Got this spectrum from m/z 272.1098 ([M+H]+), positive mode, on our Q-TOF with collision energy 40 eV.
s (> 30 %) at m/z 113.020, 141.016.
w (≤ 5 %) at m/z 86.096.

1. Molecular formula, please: C13H15F2NO3
2. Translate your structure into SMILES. CC(C)CN(CC(=O)O)C(=O)c1cc(F)ccc1F
